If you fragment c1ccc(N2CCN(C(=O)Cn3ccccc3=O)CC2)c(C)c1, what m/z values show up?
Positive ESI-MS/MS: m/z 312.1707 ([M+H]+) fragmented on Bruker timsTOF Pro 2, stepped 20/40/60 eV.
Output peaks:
# Product m/z	RelativeIntensity	assignment
78.0340	0.06	C5H4N+
80.0496	0.40	C5H6N+
108.0447	0.46	C6H6NO+
134.0968	0.06	C9H12N+
136.0399	1.00	C7H6NO2+
177.1394	0.27	C11H17N2+
Collision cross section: 165.9
